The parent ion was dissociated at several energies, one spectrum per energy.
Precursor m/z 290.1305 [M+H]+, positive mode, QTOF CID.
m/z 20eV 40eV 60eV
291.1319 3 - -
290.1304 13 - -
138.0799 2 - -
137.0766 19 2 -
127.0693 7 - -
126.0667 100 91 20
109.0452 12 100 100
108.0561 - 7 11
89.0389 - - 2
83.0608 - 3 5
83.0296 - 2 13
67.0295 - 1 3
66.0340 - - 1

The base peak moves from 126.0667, C5H8N3O+, at the lowest energy to 109.0452, C7H6F+, at the highest.
fragments	137.0766 C9H10F+, 126.0667 C5H8N3O+, 109.0452 C7H6F+, 108.0561 C5H6N3+
formula	C15H16FN3O2
smiles	Cc1cc(NC(=O)C(C)Cc2cccc(F)c2)nc(=O)[nH]1
name	3-(3-fluorophenyl)-2-methyl-N-(6-methyl-2-oxo-1,2-dihydropyrimidin-4-yl)propanamide
